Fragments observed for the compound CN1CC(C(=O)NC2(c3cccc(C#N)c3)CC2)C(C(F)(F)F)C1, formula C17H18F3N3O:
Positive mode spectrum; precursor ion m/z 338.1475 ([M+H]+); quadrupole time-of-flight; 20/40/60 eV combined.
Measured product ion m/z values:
{"peakList": [[338.1485,100,"C17H19F3N3O+"],[180.0638,30,"C7H9F3NO+"],[171.0921,4,"C11H11N2+"],[159.0920,7,"C10H11N2+"],[152.0688,67,"C6H9F3N+"],[150.0530,5,"C6H7F3N+"],[142.0657,11,"C7H9FNO+"],[140.0498,6,"C10H6N+"],[137.0214,11,"C5H4F3O+"],[130.0467,4,"C6H6F2N+"],[116.0509,8],[115.0547,14,"C9H7+"],[112.0561,10,"C6H7FN+"],[109.0264,9,"C4H4F3+"],[89.0200,6,"C4H3F2+"],[82.0654,4,"C5H8N+"]]}
